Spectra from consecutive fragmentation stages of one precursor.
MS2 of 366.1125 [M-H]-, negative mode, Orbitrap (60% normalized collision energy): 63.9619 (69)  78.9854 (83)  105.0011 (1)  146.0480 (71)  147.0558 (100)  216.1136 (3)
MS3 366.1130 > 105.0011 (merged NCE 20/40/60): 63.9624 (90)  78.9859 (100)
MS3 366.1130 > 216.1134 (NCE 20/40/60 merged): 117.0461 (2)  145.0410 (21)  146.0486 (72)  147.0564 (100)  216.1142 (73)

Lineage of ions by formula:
C16H20N3O5S- -(C13H15N3O3)-> C3H5O2S-
C16H20N3O5S- -(C4H6O4S)-> C12H14N3O-
FORMULA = C16H21N3O5S
SMILES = Cc1ccc2oc(N3CCN(CCS(=O)(=O)CC(=O)O)CC3)nc2c1
